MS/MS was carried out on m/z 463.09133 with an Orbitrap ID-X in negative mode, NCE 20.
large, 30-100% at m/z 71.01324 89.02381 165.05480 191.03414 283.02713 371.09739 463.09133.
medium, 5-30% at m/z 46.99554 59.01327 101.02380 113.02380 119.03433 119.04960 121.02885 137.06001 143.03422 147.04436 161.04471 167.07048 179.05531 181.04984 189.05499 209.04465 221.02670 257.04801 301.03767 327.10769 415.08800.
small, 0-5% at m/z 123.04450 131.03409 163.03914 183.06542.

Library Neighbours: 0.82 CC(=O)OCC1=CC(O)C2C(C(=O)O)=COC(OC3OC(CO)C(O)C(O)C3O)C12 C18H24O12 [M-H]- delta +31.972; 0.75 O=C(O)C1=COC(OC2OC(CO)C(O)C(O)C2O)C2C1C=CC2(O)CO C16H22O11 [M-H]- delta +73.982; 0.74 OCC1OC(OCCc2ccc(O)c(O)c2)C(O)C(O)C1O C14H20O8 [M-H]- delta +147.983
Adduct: [M-H]-
Candidate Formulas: C18H24O12S (-0.5 ppm), C14H21ClN8O6S (-1.6 ppm), C15H17Cl2F3N10 (+4.1 ppm); 203 CHNOPSFCl formulas within 5 ppm
Formula: C18H24O12S
Class: Lipids and lipid-like molecules > Prenol lipids
Np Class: Terpenoids > Monoterpenoids
Name: paederosidic acid
Smiles: CSC(=O)OCC1=CC(O)C2C(C(=O)O)=COC(OC3OC(CO)C(O)C(O)C3O)C12
Reported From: Paederia scandens, Paederia foetida and others
